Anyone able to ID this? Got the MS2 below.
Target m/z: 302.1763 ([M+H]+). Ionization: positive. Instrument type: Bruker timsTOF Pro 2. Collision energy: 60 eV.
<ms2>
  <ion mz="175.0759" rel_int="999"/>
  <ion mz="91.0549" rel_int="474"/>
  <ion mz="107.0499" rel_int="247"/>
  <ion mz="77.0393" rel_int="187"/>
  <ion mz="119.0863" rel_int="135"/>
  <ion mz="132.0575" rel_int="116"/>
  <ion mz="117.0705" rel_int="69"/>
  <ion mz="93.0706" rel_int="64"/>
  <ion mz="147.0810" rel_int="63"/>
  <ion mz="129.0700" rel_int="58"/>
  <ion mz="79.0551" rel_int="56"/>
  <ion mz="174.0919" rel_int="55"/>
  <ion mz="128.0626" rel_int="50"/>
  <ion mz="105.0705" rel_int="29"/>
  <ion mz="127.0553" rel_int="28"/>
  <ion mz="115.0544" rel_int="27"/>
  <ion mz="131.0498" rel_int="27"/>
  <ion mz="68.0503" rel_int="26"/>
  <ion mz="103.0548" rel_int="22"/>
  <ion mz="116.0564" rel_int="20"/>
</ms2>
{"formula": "C18H23NO3", "smiles": "O=C(c1cc2c(cc1O)CCCC2)N1C2CCC1CC(O)C2"}
